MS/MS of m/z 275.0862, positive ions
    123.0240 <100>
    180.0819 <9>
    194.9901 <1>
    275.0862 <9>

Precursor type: [M+H]+
Formula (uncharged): C11H15FN2O3S
Any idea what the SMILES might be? C(CN(C)C(=O)c1ccc(F)cc1)NS(C)(=O)=O
Instrument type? Orbitrap ID-X
Which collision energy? NCE 20%
